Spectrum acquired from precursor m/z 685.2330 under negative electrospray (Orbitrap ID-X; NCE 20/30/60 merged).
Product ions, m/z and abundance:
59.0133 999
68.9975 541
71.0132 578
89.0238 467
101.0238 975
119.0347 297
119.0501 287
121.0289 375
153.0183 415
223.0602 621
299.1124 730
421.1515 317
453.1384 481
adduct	[M-H]-
formula	C31H42O17
fragments	299.1124 C14H19O7-, 223.0602 C11H11O5-, 101.0238 C4H5O3-, 71.0132 C3H3O2-, 59.0133 C2H3O2-
class	Lipids and lipid-like molecules / Saccharolipids
np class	Terpenoids; Monoterpenoids
smiles	CC=C1C(OC2OC(CO)C(O)C(O)C2O)OC=C(C(=O)OC)C1CC(=O)OCC1OC(OCCc2ccc(O)cc2)C(O)C(O)C1O
name	Nuezhenide
